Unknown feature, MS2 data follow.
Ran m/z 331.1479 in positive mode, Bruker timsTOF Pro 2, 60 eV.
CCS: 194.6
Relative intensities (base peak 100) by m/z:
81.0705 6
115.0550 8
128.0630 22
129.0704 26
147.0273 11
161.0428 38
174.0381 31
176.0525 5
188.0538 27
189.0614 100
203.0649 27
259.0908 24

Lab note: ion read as [M+H]+, so M = 331.1479 - 1.0073 = 330.1406 Da.
Elemental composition C18H22N2O2S (+1.3 ppm, RDBE 9), picked from 58 formulas within 10 ppm.
Interpretation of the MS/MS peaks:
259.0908 C14H15N2OS+, loss of C4H8O
203.0649 C11H11N2S+, loss of C7H12O2
189.0614 C11H11NS+, loss of C7H12NO2
188.0538 C11H10NS+, loss of C7H13NO2
176.0525 C10H10NS+, loss of C8H13NO2
174.0381 C10H8NS+, loss of C8H15NO2
81.0705 C6H9+, loss of C12H14N2O2S
Putative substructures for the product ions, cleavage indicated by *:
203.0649 *NCc1ccc(-c2scnc2C)cc1
189.0614 *Cc1ccc(-c2scnc2C)cc1
188.0538 *Cc1ccc(-c2scnc2C)cc1
176.0525 *c1ccc(-c2scnc2C)cc1
All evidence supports C18H22N2O2S with the connectivity Cc1ncsc1-c1ccc(CNC(=O)C2CCC(O)CC2)cc1.
